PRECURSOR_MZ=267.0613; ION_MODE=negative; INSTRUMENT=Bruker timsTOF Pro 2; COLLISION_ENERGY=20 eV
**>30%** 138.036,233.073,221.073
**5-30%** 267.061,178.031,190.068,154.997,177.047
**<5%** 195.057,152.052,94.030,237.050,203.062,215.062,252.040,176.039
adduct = [M-H]-
neutral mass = 268.0682
precursor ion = C12H12FN2O2S-
fragments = 233.073 C12H10FN2O2-, 221.073 C11H10FN2O2-, 178.031 C9H5FNO2-, 177.047 C9H6FN2O-, 138.036 C7H5FNO-
neutral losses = H2S (hydrogen sulfide) to 233.073
formula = C12H13FN2O2S
rdbe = 7
groups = amide; thioether; benzene ring; aryl fluoride
smiles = O=C(CNC(=O)c1ccc(F)cc1)NC1CSC1
